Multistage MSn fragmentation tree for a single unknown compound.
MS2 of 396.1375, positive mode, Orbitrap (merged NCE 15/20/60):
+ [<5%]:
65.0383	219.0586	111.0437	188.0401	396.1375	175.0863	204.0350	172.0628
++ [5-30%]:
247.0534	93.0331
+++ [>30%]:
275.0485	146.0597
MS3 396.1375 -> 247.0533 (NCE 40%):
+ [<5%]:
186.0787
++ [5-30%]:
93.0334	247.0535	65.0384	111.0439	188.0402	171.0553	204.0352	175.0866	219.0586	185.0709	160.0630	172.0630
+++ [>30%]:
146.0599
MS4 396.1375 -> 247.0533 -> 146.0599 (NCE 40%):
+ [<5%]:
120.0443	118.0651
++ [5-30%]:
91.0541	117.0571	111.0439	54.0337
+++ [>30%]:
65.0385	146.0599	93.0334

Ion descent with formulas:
C21H22N3O3S+ -(C9H11NO)-> C12H11N2O2S+ -(C3H3NOS)-> C9H8NO+
{"adduct": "[M+H]+", "formula": "C21H21N3O3S", "smiles": "COc1ccccc1-n1ccnc(SCC(=O)Nc2cc(C)ccc2C)c1=O"}
